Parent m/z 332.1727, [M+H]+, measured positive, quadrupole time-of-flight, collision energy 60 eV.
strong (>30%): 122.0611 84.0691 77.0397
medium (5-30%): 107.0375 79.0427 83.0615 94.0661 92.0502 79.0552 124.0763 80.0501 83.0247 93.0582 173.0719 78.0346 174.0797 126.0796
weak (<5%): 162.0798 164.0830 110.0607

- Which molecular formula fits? C16H21N5O3
- 2D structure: COc1cccc(CN2CCC(NC(C)=O)(c3nc(C)no3)C2)n1
- Name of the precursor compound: N-{1-[(6-methoxypyridin-2-yl)methyl]-3-(3-methyl-1,2,4-oxadiazol-5-yl)pyrrolidin-3-yl}acetamide
